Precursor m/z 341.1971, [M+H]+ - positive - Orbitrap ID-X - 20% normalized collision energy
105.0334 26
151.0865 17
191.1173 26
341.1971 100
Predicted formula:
C19H24N4O2
Can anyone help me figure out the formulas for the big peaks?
191.1173 C11H15N2O+, 151.0865 C8H11N2O+, 105.0334 C7H5O+
Proposed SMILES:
Cc1c(CCC(=O)N2CCN(C(=O)c3ccccc3)CC2)cnn1C
Best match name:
1-(4-benzoylpiperazin-1-yl)-3-(1,5-dimethyl-1H-pyrazol-4-yl)propan-1-one
